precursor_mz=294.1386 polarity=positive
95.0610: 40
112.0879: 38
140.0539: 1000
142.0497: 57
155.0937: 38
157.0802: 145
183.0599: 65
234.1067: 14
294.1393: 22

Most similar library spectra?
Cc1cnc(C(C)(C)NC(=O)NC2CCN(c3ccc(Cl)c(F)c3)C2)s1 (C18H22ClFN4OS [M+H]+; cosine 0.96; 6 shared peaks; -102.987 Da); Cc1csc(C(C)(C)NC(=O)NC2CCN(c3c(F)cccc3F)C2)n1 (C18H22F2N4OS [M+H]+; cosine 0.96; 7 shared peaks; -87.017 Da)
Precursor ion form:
[M+H]+
MolecularFormula:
C13H19N5OS
For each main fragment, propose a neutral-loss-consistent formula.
183.0599 C8H11N2OS+; 157.0802 C7H13N2S+; 155.0937 C6H11N4O+; 140.0539 C7H10NS+; 112.0879 C5H10N3+; 95.0610 C5H7N2+
Give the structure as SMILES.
CCc1nc(C(C)NC(=O)NCc2ccnn2C)cs1
Instrument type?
Bruker timsTOF Pro 2
Which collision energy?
20 eV
CCS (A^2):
165.5
